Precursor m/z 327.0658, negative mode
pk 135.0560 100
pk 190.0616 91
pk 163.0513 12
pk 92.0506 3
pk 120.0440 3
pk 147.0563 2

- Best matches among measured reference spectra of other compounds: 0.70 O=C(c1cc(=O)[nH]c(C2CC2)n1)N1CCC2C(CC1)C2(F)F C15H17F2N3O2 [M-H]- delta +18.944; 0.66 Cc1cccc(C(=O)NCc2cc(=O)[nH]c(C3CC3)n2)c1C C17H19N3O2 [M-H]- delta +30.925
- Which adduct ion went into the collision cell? [M-H]-
- How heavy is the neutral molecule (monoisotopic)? 328.0727
- Formula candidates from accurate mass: C12H22FO3PS2 (-0.4 ppm), C16H13ClN4O2 (+1.1 ppm), C8H16F4N2O5S (+4.5 ppm); 95 CHNOPSFCl formulas within 10 ppm
- What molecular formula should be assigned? C16H13ClN4O2
- What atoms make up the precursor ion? C16H12ClN4O2-
- Can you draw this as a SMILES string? Cc1ccc(C(=O)NCc2nc(-c3cccc(Cl)c3)no2)cn1
- Which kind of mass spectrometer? Bruker timsTOF Pro 2
- Energy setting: stepped 20/40/60 eV
- Collision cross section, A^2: 185.1
